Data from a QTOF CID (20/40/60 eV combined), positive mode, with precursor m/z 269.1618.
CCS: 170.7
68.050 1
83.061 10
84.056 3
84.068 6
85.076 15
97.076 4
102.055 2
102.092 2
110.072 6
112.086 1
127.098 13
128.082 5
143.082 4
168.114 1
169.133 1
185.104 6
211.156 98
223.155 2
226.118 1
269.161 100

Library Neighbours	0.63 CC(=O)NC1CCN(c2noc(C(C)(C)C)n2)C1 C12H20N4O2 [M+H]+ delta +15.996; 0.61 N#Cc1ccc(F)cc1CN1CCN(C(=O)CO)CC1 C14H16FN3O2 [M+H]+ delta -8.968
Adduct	[M+H]+
Candidate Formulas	C12H20N4O3 (+3.7 ppm), C7H21ClN8O (+6.9 ppm), C7H18F2N8O (-9.8 ppm); 11 CHNOPSFCl formulas within 10 ppm
Formula	C12H20N4O3
Fragments	211.156 C10H19N4O+, 127.098 C5H11N4+, 85.076 C4H9N2+
Groups	amide, alcohol, piperazine
Smiles	CC(C)(C)c1nc(N2CCN(C(=O)CO)CC2)no1
